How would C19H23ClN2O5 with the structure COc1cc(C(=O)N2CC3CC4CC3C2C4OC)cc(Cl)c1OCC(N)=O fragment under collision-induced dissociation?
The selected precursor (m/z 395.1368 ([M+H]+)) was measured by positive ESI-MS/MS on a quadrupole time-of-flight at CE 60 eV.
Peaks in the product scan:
Dominant [over 30%]: 185.001 | Intermediate [5 to 30%]: 129.011; 157.006 | Minor [up to 5%]: 141.982; 184.017
Ion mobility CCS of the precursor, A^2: 190.9
